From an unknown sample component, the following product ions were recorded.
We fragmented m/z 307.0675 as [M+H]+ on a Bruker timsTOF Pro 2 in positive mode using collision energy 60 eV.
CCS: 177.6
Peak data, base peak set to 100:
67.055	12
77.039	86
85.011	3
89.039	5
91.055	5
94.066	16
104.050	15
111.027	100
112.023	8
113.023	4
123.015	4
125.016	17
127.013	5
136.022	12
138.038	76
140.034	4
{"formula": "C15H15ClN2OS", "smiles": "Cc1cc(Cl)cc(C(=O)NC2CCc3ncsc3C2)c1"}
